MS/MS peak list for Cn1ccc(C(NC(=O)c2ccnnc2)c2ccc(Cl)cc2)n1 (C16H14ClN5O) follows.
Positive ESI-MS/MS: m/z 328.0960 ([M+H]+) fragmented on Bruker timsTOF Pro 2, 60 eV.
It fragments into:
**30-100%** 128.0506, 143.0735, 155.0612 [C10H7N2+], 164.0269, 169.0763 [C11H9N2+], 170.0841 [C11H10N2+]
**5-30%** 101.0393, 102.0465, 129.0577, 137.0159, 163.0184, 178.0414, 189.0224 [C10H6ClN2+], 190.0283, 205.0535 [C11H10ClN2+]
